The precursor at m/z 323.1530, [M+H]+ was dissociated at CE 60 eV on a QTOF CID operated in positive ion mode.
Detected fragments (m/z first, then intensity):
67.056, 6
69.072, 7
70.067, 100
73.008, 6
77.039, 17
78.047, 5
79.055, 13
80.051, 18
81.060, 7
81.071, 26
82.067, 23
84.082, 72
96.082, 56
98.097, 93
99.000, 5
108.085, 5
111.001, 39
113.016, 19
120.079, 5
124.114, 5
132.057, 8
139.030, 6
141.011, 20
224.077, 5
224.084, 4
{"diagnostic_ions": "84.082 = tetrahydropyridinium (piperidine type); 77.039 = phenyl", "formula": "C17H23ClN2O2", "rdbe": "7", "groups": "amide, secondary amine, benzene ring, piperidine, aryl chloride", "smiles": "O=C(CNC1CC1)N1CCCC(COc2ccccc2Cl)C1"}
